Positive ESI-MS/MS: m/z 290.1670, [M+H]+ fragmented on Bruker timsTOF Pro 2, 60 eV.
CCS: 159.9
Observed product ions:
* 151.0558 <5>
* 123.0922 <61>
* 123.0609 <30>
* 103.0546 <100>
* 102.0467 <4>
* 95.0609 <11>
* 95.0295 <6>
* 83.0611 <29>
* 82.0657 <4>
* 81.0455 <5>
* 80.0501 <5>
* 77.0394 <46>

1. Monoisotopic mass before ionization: 289.1590
2. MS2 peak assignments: 123.0922 C7H11N2+, 123.0609 C8H8F+, 103.0546 C8H7+, 95.0295 C6H4F+, 83.0611 C4H7N2+
3. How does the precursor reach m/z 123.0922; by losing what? C9H10FNO
4. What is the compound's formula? C16H20FN3O
5. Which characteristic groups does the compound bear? secondary amine, benzene ring, imidazole, aryl fluoride
6. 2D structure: CCC(NC1CCOc2ccc(F)cc21)c1nccn1C
7. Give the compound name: 6-fluoro-N-[1-(1-methyl-1H-imidazol-2-yl)propyl]-3,4-dihydro-2H-1-benzopyran-4-amine
